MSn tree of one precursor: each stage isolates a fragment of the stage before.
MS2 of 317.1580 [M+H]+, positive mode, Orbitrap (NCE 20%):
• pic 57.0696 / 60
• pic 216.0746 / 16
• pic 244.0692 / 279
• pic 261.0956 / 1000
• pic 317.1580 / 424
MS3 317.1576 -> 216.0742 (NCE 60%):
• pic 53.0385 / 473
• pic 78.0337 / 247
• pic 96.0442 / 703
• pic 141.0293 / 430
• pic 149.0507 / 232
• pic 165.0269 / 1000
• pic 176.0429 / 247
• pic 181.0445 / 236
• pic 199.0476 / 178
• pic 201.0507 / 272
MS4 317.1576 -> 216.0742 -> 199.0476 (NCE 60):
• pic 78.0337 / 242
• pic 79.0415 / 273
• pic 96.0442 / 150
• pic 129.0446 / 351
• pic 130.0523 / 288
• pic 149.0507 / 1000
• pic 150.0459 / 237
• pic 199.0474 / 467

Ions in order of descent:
C14H20F3N4O+ -(C5H11NO)-> C9H9F3N3+ -(H3N)-> C9H6F3N2+
FORMULA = C14H19F3N4O
SMILES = CC(C)(C)NC(=O)C1CCN(c2nccc(C(F)(F)F)n2)C1
